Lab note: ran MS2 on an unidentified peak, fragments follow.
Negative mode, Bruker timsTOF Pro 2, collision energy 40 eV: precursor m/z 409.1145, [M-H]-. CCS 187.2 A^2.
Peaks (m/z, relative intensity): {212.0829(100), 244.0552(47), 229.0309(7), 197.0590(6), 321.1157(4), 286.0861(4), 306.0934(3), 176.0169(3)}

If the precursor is [M-H]-, then M = 409.1145 + 1.0073 = 410.1218 Da.
Of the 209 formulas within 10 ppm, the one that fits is C21H19FN4O2S (+1.2 ppm, RDBE 14).
Sub-formulas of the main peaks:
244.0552 C12H10N3OS-, loss of C9H8FNO
212.0829 C12H10N3O-, loss of C9H8FNOS
Substructure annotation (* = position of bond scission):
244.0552 *Sc1nnc2cc(C)c3ccc(OC)cc3n12
212.0829 *c1nnc2cc(C)c3ccc(OC)cc3n12
What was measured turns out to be COc1ccc2c(C)cc3nnc(SC(C)C(=O)Nc4ccccc4F)n3c2c1, i.e. C21H19FN4O2S.
